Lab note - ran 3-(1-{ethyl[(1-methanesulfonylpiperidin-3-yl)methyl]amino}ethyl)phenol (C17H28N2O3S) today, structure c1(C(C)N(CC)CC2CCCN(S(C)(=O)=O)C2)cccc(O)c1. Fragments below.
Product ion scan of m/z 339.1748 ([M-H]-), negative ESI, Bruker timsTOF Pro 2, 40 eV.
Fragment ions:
{"ms2": [[261.199,100],[119.050,74],[120.057,59],[121.065,19],[339.176,6],[78.986,3],[106.043,2]]}
CCS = 189.6
